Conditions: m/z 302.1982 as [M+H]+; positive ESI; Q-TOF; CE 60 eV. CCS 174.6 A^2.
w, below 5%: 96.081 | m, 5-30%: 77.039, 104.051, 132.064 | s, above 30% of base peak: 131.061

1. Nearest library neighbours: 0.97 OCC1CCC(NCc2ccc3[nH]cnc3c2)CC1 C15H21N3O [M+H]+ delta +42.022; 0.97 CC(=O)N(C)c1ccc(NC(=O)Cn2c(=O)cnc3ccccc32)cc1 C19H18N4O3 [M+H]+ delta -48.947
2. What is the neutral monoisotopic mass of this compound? 301.1903
3. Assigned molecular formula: C16H23N5O
4. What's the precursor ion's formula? C16H24N5O+
5. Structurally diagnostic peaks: 77.039 = phenyl
6. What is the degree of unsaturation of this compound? 8
7. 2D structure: CNC(=O)CN1CCC(NCc2ccc3[nH]cnc3c2)CC1
